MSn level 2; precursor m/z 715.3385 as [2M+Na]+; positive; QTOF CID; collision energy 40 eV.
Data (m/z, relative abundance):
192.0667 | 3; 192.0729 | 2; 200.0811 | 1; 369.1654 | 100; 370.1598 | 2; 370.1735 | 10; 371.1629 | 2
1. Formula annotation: C16H22N6O3
2. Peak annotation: 369.1654 C16H22N6NaO3+
3. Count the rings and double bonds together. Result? 9
4. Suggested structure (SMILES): c1cc(NC(=O)N2CC(O)CC2c2nc(C)no2)nnc1C(C)(C)C
5. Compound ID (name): (2R,4S)-N-(6-tert-butylpyridazin-3-yl)-4-hydroxy-2-(3-methyl-1,2,4-oxadiazol-5-yl)pyrrolidine-1-carboxamide
